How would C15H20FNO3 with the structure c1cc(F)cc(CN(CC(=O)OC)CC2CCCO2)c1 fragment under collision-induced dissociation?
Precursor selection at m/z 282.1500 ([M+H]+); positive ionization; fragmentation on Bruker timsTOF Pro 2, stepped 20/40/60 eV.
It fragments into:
│ mass/charge │ relative abundance │ Annotation │
│ 83.030 │ 0.14 │  │
│ 85.066 │ 0.04 │ C5H9O+ │
│ 109.045 │ 1.00 │ C7H6F+ │
│ 156.102 │ 0.03 │ C8H14NO2+ │
│ 172.098 │ 0.04 │ C8H14NO3+ │
│ 198.093 │ 0.03 │ C10H13FNO2+ │
│ 222.129 │ 0.22 │ C13H17FNO+ │
│ 282.150 │ 0.33 │ C15H21FNO3+ │
CCS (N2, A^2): 162.6
